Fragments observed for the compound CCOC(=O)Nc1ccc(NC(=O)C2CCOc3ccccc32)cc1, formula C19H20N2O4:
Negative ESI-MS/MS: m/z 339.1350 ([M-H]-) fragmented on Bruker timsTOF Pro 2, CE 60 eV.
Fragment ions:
106.0422 28 C7H6O-
106.0540 44 C6H6N2-
115.0553 9 C9H7-
117.0337 22 C8H5O-
131.0502 30 C9H7O-
133.0408 16 C7H5N2O-
133.0663 100 C9H9O-
159.0233 11
Ion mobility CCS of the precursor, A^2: 191.2
